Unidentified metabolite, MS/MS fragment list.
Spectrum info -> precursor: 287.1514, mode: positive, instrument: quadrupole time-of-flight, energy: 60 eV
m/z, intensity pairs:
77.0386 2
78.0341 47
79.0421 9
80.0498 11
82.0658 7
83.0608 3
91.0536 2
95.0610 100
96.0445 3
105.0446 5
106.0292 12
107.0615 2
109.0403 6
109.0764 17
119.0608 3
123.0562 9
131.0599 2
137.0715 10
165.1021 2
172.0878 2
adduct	[M+H]+
neutral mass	286.1430
fragments	109.0764 C6H9N2+; 95.0610 C5H7N2+; 78.0341 C5H4N+
formula	C15H18N4O2
rdbe	9
groups	amide, pyridine, pyrazole
smiles	Cn1cc(C2OCCCC2NC(=O)c2ccncc2)cn1
